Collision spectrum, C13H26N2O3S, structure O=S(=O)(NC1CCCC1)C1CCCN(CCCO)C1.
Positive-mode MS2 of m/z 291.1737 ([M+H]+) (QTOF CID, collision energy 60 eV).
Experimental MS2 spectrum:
strong (>30%): 84.081 [C5H10N+] 98.097 [C6H12N+]
medium (5-30%): 70.066 [C4H8N+] 82.066 [C5H8N+] 83.073 [C5H9N+] 88.076 [C4H10NO+] 96.082 [C6H10N+] 110.097 [C7H12N+] 114.092 [C6H12NO+] 128.108 [C7H14NO+] 142.123 [C8H16NO+]
